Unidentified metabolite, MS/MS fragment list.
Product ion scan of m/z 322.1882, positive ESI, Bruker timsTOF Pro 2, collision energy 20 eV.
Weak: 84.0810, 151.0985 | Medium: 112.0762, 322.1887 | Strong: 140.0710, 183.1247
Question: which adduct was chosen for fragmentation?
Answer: [M+H]+
Question: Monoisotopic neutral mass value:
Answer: 321.1801
Question: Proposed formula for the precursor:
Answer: C15H24N5O3+
Question: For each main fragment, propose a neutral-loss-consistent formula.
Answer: 183.1247 C8H15N4O+; 140.0710 C7H10NO2+; 112.0762 C6H10NO+
Question: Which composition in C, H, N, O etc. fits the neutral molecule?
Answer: C15H23N5O3
Question: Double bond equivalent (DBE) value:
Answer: 7
Question: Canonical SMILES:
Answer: C1CCN(CC(=O)N2CC(OC)CC2c2nc(C)n[nH]2)C(=O)C1
